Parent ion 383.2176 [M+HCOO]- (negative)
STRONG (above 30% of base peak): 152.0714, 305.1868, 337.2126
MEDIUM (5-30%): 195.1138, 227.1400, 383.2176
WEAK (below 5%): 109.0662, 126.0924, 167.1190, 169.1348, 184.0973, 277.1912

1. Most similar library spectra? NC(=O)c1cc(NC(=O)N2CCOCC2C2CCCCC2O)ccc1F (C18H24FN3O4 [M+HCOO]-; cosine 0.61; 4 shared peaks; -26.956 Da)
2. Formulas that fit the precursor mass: C11H27FN8O3 (+1.1 ppm), C18H30N2O4 (-3.4 ppm), C14H34N4OS2 (+5.9 ppm), C17H35ClO4 (-8.8 ppm); 22 CHNOPSFCl formulas within 10 ppm
3. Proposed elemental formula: C18H30N2O4
4. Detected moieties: ester, amide, methoxy
5. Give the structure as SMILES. COC(=O)C1CCC(C(=O)NCCNC(=O)CC2CCCC2)CC1
6. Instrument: Bruker timsTOF Pro 2
7. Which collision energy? 20/40/60 eV combined
8. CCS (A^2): 200.8
